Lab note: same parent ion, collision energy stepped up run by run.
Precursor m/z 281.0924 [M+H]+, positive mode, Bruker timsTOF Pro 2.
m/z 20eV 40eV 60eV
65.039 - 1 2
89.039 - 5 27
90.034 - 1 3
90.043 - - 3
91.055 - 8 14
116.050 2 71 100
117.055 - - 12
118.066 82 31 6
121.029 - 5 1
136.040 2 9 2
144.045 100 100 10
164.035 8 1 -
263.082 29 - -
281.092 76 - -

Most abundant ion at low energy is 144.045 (C9H6NO+); at high energy it is 116.050 (C8H6N+).
{"fragments": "263.082 C16H11N2O2+; 144.045 C9H6NO+; 118.066 C8H8N+; 116.050 C8H6N+; 89.039 C7H5+", "formula": "C16H12N2O3", "name": "3-(1H-indole-5-amido)benzoic acid", "smiles": "O=C(O)c1cccc(NC(=O)c2ccc3[nH]ccc3c2)c1"}
